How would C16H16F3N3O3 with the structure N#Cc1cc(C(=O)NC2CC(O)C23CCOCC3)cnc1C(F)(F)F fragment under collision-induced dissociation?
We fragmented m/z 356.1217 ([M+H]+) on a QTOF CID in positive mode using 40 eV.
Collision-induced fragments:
- Major (above 30% of base peak): 105.0703	199.0121	93.0704	77.0395	171.0171
- Moderate (5-30%): 123.0811	79.0551	91.0547	95.0860	103.0549	92.0502	216.0389	67.0550	81.0709
- Minor (below 5%): 111.0809	97.0654	95.0498
CCS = 183.8
